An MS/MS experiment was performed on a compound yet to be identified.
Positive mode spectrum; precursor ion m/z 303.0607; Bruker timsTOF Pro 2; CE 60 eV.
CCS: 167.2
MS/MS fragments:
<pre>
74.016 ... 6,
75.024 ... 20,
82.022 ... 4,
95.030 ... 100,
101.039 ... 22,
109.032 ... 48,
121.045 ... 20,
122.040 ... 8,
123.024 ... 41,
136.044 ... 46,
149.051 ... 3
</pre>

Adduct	[M+H]+
Neutral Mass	302.0525
Precursor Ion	C15H12FN2O2S+
Fragments	95.030 C6H4F+
Formula	C15H11FN2O2S
Rdbe	11
Groups	phenol, thioether, benzene ring, aryl fluoride
Smiles	S(Cc1nnc(-c2cccc(F)c2)o1)c1ccccc1O
